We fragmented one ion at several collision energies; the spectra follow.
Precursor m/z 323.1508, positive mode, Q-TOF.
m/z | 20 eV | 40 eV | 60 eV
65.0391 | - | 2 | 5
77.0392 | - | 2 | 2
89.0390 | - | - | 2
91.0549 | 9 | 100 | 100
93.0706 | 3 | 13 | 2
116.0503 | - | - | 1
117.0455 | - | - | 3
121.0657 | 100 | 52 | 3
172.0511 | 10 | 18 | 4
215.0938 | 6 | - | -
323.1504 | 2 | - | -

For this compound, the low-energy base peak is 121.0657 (C8H9O+) and the high-energy base peak is 91.0549 (C7H7+).
Q: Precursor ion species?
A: [M+H]+
Q: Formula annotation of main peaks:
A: 172.0511 C9H6N3O+; 121.0657 C8H9O+; 93.0706 C7H9+; 91.0549 C7H7+
Q: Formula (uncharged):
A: C18H18N4O2
Q: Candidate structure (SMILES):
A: COc1ccccc1CN(C)C(=O)c1cnn(-c2ccccc2)n1
